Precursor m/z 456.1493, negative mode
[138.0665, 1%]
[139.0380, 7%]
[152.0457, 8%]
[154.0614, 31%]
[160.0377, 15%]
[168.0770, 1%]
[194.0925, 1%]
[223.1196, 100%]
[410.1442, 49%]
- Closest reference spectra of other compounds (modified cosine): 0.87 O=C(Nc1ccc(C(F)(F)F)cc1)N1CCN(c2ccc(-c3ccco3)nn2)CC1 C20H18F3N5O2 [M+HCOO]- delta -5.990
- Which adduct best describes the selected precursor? [M+HCOO]-
- what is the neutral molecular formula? C18H20F3N5O3
- Formula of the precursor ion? C19H21F3N5O5-
- Main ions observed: 410.1442 C18H19F3N5O3-, 223.1196 C10H15N4O2-
- List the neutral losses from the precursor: CH2O2 (formic acid from the adduct) to 410.1442
- Which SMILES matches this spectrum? C(=O)(Nc1cccc(C(F)(F)F)c1)N1CCN(c2cc(OC)nc(OC)n2)CC1
- Instrument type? Orbitrap ID-X, MSn scans merged into one pseudo-MS2
- CE: NCE 15/20/40/60 merged
